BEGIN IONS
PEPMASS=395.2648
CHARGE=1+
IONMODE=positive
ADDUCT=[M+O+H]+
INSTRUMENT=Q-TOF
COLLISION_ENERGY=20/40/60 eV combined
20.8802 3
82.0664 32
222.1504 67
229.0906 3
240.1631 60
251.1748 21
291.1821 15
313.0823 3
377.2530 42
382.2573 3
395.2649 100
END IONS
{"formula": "C20H34N4O3", "fragments": "377.2530 C20H33N4O3+; 291.1821 C15H23N4O2+; 251.1748 C14H23N2O2+; 222.1504 C13H20NO2+; 82.0664 C5H8N+", "neutral_losses": "H2O (water) to 377.2530", "smiles": "CC(C)(C)c1nc(CN2CCCN(C(=O)C(O)C3CCCCC3)CC2)no1"}
